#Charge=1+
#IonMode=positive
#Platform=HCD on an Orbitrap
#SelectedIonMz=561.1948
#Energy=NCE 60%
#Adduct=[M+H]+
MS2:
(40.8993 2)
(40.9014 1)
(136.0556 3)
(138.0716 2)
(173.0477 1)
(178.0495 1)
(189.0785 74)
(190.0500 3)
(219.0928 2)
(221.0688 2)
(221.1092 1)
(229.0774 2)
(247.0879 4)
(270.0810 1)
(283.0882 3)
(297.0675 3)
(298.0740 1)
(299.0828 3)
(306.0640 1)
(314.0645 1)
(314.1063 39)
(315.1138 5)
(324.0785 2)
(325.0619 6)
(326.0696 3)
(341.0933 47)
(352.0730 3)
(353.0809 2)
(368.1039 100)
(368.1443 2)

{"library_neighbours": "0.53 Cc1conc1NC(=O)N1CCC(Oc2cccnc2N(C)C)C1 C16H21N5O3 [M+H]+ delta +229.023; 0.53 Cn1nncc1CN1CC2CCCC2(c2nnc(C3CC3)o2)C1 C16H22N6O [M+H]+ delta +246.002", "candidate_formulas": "C30H26F2N4O5 (+0.7 ppm), C17H31ClF6N8O2S (-1.5 ppm), C22H38FO11PS (+3.3 ppm); 309 CHNOPSFCl formulas within 5 ppm", "formula": "C30H26F2N4O5", "fragments": "341.0933 C18H14FN2O4+, 325.0619 C17H10FN2O4+, 315.1138 C17H16FN2O3+, 314.1063 C17H15FN2O3+, 247.0879 C13H12FN2O2+", "smiles": "CCOc1cn(-c2ccc(F)cc2C)nc1C(=O)Nc1ccc(Oc2ccnc3cc(OC)c(OC)cc23)c(F)c1"}
